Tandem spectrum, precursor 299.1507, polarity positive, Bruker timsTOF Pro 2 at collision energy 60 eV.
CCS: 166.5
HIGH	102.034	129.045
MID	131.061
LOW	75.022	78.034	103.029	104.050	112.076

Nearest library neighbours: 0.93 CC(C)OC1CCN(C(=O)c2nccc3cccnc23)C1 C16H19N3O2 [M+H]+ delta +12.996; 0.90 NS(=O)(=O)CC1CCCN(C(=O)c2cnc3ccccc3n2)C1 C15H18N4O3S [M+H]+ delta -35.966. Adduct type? [M+H]+. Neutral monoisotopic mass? 298.1430. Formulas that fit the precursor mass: C16H18N4O2 (+1.5 ppm), C11H19ClN8 (+4.4 ppm), C15H23ClN2O2 (-4.6 ppm), C12H26O6S (-5.3 ppm); 28 CHNOPSFCl formulas within 10 ppm. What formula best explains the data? C16H18N4O2. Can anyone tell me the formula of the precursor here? C16H19N4O2+. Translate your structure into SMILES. CN1CCOC2CN(C(=O)c3nccc4cccnc34)CC21.
